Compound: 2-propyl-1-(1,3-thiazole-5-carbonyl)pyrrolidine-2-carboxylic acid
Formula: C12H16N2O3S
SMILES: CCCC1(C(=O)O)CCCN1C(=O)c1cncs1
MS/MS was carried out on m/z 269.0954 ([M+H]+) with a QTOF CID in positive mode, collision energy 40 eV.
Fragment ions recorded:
(112.113,100)[C7H14N+] (86.007,49)[C3H4NS+] (111.986,37)[C4H2NOS+] (156.103,20)[C8H14NO2+] (83.991,10)[C3H2NS+] (83.074,6)[C5H9N+] (84.082,5)[C5H10N+] (113.096,5)[C7H13O+] (95.086,5)[C7H11+] (114.001,4)[C4H4NOS+] (114.056,4)[C5H8NO2+] (70.066,4)[C4H8N+] (154.033,4)[C7H8NOS+] (82.066,3)[C5H8N+] (110.097,2)[C7H12N+] (269.098,2)[C12H17N2O3S+]
